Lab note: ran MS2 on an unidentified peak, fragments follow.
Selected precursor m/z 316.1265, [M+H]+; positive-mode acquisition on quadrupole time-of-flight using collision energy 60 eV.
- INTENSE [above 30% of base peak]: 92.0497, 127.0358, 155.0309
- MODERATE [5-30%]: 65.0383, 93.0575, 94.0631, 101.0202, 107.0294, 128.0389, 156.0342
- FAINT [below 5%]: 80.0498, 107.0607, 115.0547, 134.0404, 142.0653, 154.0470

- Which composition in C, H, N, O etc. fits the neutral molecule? C17H15F2N3O
- Annotated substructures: amide; nitrile; benzene ring; pyridine; aryl fluoride
- Compound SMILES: Cc1cc(C(=O)N(CCC#N)Cc2cccnc2)c(F)cc1F
